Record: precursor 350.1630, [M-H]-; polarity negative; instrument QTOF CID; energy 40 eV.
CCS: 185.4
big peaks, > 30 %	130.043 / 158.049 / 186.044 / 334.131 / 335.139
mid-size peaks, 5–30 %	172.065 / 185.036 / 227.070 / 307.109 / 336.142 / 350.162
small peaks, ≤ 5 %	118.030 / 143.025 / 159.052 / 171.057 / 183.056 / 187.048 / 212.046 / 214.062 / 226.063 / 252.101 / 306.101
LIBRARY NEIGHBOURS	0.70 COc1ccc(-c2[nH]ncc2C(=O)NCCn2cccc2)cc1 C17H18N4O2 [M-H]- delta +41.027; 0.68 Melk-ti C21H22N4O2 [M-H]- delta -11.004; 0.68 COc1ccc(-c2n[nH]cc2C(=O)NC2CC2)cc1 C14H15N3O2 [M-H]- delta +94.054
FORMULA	C19H21N5O2
PRECURSOR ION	C19H20N5O2-
FRAGMENTS	335.139 C18H17N5O2-; 334.131 C18H16N5O2-; 130.043 C7H4N3-
GROUPS	amide; methoxy; benzene ring; pyrrolidine; pyrazole
SMILES	COc1ccc(-c2n[nH]cc2C(=O)N2CCC(c3cnn(C)c3)C2)cc1
NAME	3-(4-methoxyphenyl)-4-[3-(1-methyl-1H-pyrazol-4-yl)pyrrolidine-1-carbonyl]-1H-pyrazole
